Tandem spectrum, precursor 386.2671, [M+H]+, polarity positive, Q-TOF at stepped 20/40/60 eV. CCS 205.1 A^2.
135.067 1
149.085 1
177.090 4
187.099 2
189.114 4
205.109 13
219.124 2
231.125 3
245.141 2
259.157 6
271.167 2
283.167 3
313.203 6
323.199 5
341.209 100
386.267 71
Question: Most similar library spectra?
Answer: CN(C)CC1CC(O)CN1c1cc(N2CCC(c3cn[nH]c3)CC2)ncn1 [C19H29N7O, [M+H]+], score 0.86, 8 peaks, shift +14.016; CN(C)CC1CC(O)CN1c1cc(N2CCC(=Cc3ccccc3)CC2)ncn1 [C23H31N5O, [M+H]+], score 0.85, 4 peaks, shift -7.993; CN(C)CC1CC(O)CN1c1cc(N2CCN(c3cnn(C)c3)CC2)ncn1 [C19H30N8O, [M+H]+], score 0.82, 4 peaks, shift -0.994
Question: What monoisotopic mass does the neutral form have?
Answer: 385.2590
Question: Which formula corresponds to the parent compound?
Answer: C20H31N7O
Question: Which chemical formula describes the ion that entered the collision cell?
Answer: C20H32N7O+
Question: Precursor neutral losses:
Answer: C2H7N (dimethylamine or ethylamine) to 341.209
Question: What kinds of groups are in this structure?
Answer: alcohol, tertiary amine, piperidine, pyrrolidine, pyrazole, pyrimidine
Question: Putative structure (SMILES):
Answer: CN(C)CC1CC(O)CN1c1cc(N2CCC(Cc3ccn[nH]3)CC2)ncn1
